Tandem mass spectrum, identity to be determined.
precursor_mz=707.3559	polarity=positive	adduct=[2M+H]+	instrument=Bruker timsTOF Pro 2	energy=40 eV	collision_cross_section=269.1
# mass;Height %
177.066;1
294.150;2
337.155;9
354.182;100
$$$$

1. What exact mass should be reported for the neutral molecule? 353.1739
2. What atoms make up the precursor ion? C40H47N6O6+
3. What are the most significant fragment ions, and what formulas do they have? 354.182 C20H24N3O3+; 337.155 C20H21N2O3+
4. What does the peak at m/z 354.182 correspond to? C20H24N3O3+
5. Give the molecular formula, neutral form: C20H23N3O3
6. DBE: 11
7. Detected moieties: amide; methoxy; urea; benzene ring; pyrrolidine
8. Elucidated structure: COc1ccc(C2CCN(C(=O)c3ccc(CNC(N)=O)cc3)C2)cc1
9. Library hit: ({4-[3-(4-methoxyphenyl)pyrrolidine-1-carbonyl]phenyl}methyl)urea
